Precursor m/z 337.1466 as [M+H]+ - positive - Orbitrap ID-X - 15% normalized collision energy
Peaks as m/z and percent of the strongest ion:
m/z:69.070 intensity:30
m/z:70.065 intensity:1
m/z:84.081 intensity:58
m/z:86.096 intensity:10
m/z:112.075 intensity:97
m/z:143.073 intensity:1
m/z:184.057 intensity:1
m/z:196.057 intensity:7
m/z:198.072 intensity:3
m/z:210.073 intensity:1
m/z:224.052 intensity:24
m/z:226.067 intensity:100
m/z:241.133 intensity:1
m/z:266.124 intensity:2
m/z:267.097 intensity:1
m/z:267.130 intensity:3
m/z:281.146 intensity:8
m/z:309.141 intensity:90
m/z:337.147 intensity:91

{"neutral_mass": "336.1398", "precursor_ion": "C16H19F2N4O2+", "fragments": "112.075 C6H10NO+; 86.096 C5H12N+; 84.081 C5H10N+; 69.070 C5H9+", "diagnostic_ions": "84.081 = tetrahydropyridinium (piperidine type)", "formula": "C16H18F2N4O2", "rdbe": "9", "groups": "amide; benzene ring; piperidine", "smiles": "Cc1c(C(=O)N2CCCCC2)nnn1-c1ccc(OC(F)F)cc1"}
